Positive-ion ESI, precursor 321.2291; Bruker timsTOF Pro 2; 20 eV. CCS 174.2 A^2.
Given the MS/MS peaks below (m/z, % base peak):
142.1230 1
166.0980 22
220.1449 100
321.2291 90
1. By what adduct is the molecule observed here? [M+H]+
2. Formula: C17H28N4O2
3. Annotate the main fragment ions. 220.1449 C12H18N3O+; 166.0980 C8H12N3O+
4. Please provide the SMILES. COc1nc(C)nc(N2CCC(N3CCOC(C)C3)CC2)c1C
5. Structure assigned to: 4-[1-(6-methoxy-2,5-dimethylpyrimidin-4-yl)piperidin-4-yl]-2-methylmorpholine
